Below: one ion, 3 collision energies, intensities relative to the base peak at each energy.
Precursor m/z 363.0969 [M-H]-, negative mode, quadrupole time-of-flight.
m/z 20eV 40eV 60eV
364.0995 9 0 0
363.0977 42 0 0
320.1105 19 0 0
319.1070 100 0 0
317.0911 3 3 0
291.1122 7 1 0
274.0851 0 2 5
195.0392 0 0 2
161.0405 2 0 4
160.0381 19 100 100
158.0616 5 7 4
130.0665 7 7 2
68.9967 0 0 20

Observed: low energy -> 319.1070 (C17H14F3N2O-) base peak; high energy -> 160.0381 (C7H5F3N-) base peak.
Question: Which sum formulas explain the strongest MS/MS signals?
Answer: 319.1070 C17H14F3N2O-; 160.0381 C7H5F3N-; 68.9967 CF3-
Question: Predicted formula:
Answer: C18H15F3N2O3
Question: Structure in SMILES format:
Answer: c1cccc2c1CC(C(=O)O)N(C(=O)c1ccc(C(F)(F)F)nc1C)C2
